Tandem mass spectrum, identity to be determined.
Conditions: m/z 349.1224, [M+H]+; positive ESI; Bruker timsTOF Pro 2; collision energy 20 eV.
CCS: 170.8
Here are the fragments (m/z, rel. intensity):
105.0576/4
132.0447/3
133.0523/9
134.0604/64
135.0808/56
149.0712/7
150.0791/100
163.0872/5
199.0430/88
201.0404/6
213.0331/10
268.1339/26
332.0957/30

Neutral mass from [M+H]+: 349.1224 - 1.0073 = 348.1151 Da.
10 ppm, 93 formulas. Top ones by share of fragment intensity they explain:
C16H18FN4O2P 0.0 ppm, 91%
C15H14F2N6O2 +1.4 ppm, 90%
C17H20N2O4S +2.1 ppm, 99%
C15H22F2N2OS2 +2.8 ppm, 94%
C13H19F2N4O3P -3.3 ppm, 89%
Top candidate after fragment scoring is C17H20N2O4S at +2.1 ppm with RDBE 9.
Identify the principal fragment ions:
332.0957 C17H18NO4S+, loss of ammonia (H3N)
213.0331 C8H9N2O3S+, loss of C9H12O
199.0430 C9H11O3S+, loss of C8H10N2O
150.0791 C8H10N2O+, loss of C9H11O3S
135.0808 C9H11O+, loss of C8H10N2O3S
134.0604 C8H8NO+, loss of C9H13NO3S
133.0523 C8H7NO+, loss of C9H14NO3S
Portions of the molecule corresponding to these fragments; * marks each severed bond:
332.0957 *C(=O)c1ccccc1N(C)S(=O)(=O)c1c(C)cc(OC)cc1C
213.0331 *S(=O)(=O)N(C)c1ccccc1C(N)=O
199.0430 *S(=O)(=O)c1c(C)cc(OC)cc1C
150.0791 *N(C)c1ccccc1C(N)=O
Match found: C17H20N2O4S / COc1cc(C)c(S(=O)(=O)N(C)c2ccccc2C(N)=O)c(C)c1
Other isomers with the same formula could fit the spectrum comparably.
